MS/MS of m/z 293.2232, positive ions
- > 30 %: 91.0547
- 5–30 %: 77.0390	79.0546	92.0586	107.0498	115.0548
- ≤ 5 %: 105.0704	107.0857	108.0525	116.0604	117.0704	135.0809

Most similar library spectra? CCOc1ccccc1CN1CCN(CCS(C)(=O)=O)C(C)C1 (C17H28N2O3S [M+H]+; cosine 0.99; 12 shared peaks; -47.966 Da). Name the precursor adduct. [M+H]+. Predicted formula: C17H28N2O2. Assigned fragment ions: 107.0498 C7H7O+, 91.0547 C7H7+, 77.0390 C6H5+. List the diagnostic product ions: 91.0547 = benzyl/tropylium, 77.0390 = phenyl. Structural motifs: alcohol; tertiary amine; benzene ring; piperazine. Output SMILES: CCOc1ccccc1CN1CCN(CCCO)C(C)C1. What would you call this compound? 3-{4-[(2-ethoxyphenyl)methyl]-2-methylpiperazin-1-yl}propan-1-ol. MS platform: Bruker timsTOF Pro 2. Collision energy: 60 eV. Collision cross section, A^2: 172.1.
